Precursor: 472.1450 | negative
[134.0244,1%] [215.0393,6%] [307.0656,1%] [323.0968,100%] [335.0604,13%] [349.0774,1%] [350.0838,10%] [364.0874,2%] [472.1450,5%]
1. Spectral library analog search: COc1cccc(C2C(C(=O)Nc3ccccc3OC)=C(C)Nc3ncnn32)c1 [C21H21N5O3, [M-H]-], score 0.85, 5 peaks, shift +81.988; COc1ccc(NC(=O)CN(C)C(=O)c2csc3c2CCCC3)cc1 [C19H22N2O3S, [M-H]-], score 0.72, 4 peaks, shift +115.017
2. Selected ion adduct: [M-H]-
3. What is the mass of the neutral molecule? 473.1522
4. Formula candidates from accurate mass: C25H23N5O3S (+0.2 ppm), C18H28F4N3O3PS (-0.5 ppm), C20H26F3N5OS2 (-1.7 ppm); 143 CHNOPSFCl formulas within 5 ppm
5. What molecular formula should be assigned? C25H23N5O3S
6. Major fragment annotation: 335.0604 C17H11N4O2S-; 323.0968 C17H15N4OS-; 215.0393 C10H7N4S-
7. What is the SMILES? n12nc(-c3cccs3)nc1NC(C)=C(C(=O)Nc1ccc(OC)cc1)C2c1ccccc1OC
8. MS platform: Orbitrap ID-X
9. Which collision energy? NCE 30%
